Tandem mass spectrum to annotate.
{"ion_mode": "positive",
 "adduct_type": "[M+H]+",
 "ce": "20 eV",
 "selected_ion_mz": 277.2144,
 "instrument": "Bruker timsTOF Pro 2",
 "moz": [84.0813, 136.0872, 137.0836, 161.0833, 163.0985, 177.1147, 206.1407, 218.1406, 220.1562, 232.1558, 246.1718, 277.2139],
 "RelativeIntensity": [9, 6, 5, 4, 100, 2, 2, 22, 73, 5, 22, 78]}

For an [M+H]+ ion, the uncharged species has mass 277.2144 - 1.0073 = 276.2071 Da.
The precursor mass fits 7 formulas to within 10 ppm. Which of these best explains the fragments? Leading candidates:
C11H25FN6O -1.0 ppm, 8%
C14H24N6 +3.2 ppm, 98%
C13H28N2O4 +8.0 ppm, 43%
C14H24N6 (+3.2 ppm, RDBE 6) gives the best fit to the product ions.
Fragment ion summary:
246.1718 C13H20N5+, loss of methylamine (CH5N)
220.1562 C11H18N5+, loss of C3H7N
218.1406 C11H16N5+, loss of C3H9N
163.0985 C8H11N4+, loss of C6H14N2
137.0836 C6H9N4+, loss of C8H16N2
136.0872 C7H10N3+, loss of C7H15N3
84.0813 C5H10N+, loss of C9H15N5
Candidate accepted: CN1CCN(c2nccnc2N2CCN(C)CC2)CC1, C14H24N6.
